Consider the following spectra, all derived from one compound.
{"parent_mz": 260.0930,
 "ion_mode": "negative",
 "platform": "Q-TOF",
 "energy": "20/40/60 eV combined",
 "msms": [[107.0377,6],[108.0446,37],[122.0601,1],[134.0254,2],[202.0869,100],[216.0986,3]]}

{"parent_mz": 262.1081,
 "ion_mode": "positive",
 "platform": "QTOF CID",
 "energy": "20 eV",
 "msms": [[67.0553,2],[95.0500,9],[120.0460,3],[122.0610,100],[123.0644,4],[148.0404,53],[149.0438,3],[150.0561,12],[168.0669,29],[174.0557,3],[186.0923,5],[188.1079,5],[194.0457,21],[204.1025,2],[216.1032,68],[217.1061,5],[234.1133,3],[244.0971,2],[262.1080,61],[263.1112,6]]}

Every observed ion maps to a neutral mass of 261.1003 from 260.0930 as [M-H]-, 261.1008 from 262.1081 as [M+H]+.
Empirical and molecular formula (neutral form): C14H15NO4
Give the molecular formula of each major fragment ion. from the [M+H]+ precursor, 216.1032 C13H14NO2+; 194.0457 C9H8NO4+; 168.0669 C8H10NO3+; 148.0404 C8H6NO2+; 122.0610 C7H8NO+
Title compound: 2-[3-(cyclopent-3-ene-1-amido)phenoxy]acetic acid
Annotated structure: c1ccc(OCC(=O)O)cc1NC(=O)C1CC=CC1
